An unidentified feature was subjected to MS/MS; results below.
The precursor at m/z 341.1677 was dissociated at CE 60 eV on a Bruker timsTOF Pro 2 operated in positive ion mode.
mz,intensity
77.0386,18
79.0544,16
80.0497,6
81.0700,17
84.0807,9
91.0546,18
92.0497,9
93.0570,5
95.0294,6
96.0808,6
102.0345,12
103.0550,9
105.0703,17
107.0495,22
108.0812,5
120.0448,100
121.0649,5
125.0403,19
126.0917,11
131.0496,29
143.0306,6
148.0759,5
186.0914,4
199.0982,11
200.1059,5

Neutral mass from [M+H]+: 341.1677 - 1.0073 = 340.1604 Da.
The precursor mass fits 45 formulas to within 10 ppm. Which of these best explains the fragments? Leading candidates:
C17H22F2N2O3 +1.7 ppm, 100%
C13H21FN8S +3.0 ppm, 100%
C20H21FN2O2 +5.0 ppm, 100%
C15H19F3N6 -5.6 ppm, 100%
Tied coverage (C17H22F2N2O3 / C15H19F3N6). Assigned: C17H22F2N2O3 | +1.7 ppm | RDBE 7
Proposed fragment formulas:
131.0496 C9H7O+, loss of C8H16F2N2O2
107.0495 C7H7O+, loss of C10H16F2N2O2
91.0546 C7H7+, loss of C10H16F2N2O3
81.0700 C6H9+, loss of C11H14F2N2O3
77.0386 C6H5+, loss of C11H18F2N2O3; phenyl
Verdict: CCOc1ccccc1C(F)(F)C(=O)N1CCCC(CC(N)=O)C1 (formula C17H22F2N2O3).
